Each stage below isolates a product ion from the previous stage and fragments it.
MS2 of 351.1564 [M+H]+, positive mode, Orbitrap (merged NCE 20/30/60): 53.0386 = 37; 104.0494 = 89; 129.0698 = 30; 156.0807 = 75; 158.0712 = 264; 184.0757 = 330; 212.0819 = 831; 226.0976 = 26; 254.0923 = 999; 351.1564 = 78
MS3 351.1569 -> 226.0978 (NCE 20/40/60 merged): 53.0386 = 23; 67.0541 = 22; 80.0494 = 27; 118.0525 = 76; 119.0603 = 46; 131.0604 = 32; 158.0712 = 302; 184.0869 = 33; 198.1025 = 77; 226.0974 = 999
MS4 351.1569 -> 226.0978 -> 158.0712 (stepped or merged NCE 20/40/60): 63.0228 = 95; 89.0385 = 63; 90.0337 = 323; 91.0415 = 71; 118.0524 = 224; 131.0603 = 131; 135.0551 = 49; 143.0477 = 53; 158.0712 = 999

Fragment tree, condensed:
C18H19N6O2+ -(C5H7N3O)-> C13H12N3O+ -(C4H4O)-> C9H8N3+
Q: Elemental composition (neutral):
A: C18H18N6O2
Q: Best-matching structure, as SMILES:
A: Cc1nc2c3ccccc3[nH]n2c(=O)c1CCC(=O)Nc1cnn(C)c1
Q: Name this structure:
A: EiM08-38283
